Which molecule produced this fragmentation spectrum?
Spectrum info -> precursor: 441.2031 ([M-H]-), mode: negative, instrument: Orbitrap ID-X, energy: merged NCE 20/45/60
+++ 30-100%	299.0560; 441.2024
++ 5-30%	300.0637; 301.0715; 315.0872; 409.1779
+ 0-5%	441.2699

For [M-H]- the neutral molecule weighs 441.2031 + 1.0073 = 442.2104.
Tolerance 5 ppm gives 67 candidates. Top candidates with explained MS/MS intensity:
C22H30ClF3N4 -1.7 ppm, 96%
C25H34N2OS2 -2.0 ppm, 96%
C19H33F3N2O4S -2.1 ppm, 96%
C21H31FN2O7 -2.6 ppm, 96%
C25H26N6O2 -3.0 ppm, 96%
Equal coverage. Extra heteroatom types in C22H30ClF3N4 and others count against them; C25H26N6O2 stands (-3.0 ppm, RDBE 16).
With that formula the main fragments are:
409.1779 C24H21N6O-, loss of methanol (CH4O)
315.0872 C18H11N4O2-, loss of C7H14N2
301.0715 C17H9N4O2-, loss of C8H16N2
300.0637 C17H8N4O2-, loss of C8H17N2
299.0560 C17H7N4O2-, loss of C8H18N2
Putative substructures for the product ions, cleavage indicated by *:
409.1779 *c1cc2ncnc(Nc3cccc(C#C)c3)c2cc1NC(=O)N1CC2CCN(C)C2C1
315.0872 *C(=O)Nc1cc2c(Nc3cccc(C#C)c3)ncnc2cc1OC
301.0715 *Oc1cc2ncnc(Nc3cccc(C#C)c3)c2cc1NC(*)=O
300.0637 *Oc1cc2ncnc(Nc3cccc(C#C)c3)c2cc1NC(*)=O
Structure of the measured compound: Theliatinib, C25H26N6O2, C1C2C(CCN2C)CN1C(=O)Nc1cc2c(Nc3cccc(C#C)c3)ncnc2cc1OC.
Stereo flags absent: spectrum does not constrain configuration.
